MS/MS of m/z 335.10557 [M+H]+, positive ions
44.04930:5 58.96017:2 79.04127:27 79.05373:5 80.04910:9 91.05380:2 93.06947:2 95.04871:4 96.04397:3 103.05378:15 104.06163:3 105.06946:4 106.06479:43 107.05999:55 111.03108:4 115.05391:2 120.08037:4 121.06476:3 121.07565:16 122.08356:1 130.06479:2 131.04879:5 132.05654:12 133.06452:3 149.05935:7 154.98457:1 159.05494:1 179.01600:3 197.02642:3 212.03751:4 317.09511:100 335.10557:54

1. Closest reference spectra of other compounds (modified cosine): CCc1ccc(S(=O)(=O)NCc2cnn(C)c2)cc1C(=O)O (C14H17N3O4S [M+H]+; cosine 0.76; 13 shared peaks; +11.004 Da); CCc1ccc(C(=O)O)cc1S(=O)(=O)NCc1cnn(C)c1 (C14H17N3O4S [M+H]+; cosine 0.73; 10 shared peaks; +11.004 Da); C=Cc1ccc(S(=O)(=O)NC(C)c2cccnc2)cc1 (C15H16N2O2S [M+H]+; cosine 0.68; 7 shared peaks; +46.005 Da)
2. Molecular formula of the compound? C16H18N2O4S
3. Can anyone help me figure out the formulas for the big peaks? 317.09511 C16H17N2O3S+; 107.05999 C6H7N2+; 106.06479 C7H8N+
4. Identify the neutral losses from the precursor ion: H2O (water) to 317.09511
5. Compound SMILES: c1ccncc1C(C)NS(=O)(=O)c1ccc(CC)c(C(=O)O)c1
6. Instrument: Orbitrap ID-X
7. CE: merged NCE 20/30/60
